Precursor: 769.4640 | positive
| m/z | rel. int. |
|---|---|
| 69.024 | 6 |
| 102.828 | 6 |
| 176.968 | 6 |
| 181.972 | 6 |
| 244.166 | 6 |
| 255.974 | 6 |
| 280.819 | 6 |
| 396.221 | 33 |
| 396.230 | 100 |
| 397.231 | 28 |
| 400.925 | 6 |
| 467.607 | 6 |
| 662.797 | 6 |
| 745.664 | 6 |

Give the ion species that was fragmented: [2M+Na]+
Provide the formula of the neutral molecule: C21H31N3O3
Which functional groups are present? amide, tertiary amine, benzene ring, piperidine, morpholine
Proposed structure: C1CN(CC2CCN(C(=O)CNC(=O)c3cc(C)cc(C)c3)CC2)CCO1
MS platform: Bruker timsTOF Pro 2
CE: 40 eV
Collision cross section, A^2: 282.1
